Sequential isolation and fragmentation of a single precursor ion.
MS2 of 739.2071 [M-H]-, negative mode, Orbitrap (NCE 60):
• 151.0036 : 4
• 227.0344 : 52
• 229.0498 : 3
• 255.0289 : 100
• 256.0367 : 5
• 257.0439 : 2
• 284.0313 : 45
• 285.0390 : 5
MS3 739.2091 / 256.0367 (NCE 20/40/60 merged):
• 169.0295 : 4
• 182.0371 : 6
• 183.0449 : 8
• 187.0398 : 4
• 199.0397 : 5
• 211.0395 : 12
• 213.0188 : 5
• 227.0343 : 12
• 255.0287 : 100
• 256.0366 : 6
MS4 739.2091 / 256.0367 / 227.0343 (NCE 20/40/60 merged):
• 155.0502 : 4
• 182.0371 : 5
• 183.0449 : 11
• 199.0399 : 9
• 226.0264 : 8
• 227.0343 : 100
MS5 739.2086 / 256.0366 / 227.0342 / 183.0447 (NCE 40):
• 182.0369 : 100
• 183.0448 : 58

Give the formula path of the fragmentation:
C33H39O19-, minus C19H31O14 gives C14H8O5-, minus CHO gives C13H7O4-, minus CO2 gives C12H7O2-
FORMULA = C33H40O19
SMILES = CC1OC(OCC2OC(Oc3c(-c4ccc(O)cc4)oc4cc(O)cc(O)c4c3=O)C(OC3OC(C)C(O)C(O)C3O)C(O)C2O)C(O)C(O)C1O
NAME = Clitorin
